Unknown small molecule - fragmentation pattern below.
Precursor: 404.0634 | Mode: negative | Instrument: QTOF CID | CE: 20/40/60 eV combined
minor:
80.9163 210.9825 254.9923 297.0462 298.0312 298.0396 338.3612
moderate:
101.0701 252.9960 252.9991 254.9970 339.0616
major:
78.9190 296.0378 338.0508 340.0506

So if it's [M+HCOO]-, the molecule itself is 404.0634 - 44.9982 = 359.0652 Da.
Elemental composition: C14H19BrFN3O2, +2.0 ppm, RDBE 6.
Product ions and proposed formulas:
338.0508 C14H17BrN3O2-, loss of CH3FO2
296.0378 C12H15BrN3O-, loss of C3H5FO3
101.0701 C4H9N2O-, loss of C11H11BrFNO3
78.9190 Br-, loss of C15H20FN3O4; bromide
Thus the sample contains 2-{[(5-bromo-2-fluorophenyl)methyl](methyl)amino}-N-(2-acetamidoethyl)acetamide (C14H19BrFN3O2), drawn as CC(=O)NCCNC(=O)CN(C)Cc1cc(Br)ccc1F.
